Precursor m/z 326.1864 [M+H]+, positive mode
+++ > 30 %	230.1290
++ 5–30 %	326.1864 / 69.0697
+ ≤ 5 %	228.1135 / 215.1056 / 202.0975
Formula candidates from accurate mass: C10H25FN7O2P (0.0 ppm), C19H23N3O2 (+0.3 ppm), C11H25ClFN7O (-0.6 ppm), C17H28NO3P (-4.8 ppm); 13 CHNOPSFCl formulas within 5 ppm. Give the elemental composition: C19H23N3O2. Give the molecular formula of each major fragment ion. 230.1290 C13H16N3O+, 69.0697 C5H9+. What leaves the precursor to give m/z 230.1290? C6H8O. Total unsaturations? 10. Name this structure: 8-CYCLOPENTANECARBONYL-2-(3-METHOXYPHENYL)-5H,6H,7H,8H-IMIDAZO[1,2-A]PYRIMIDINE. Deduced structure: COc1cccc(-c2cn3c(n2)N(C(=O)C2CCCC2)CCC3)c1. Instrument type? Orbitrap ID-X. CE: 45% (normalized).
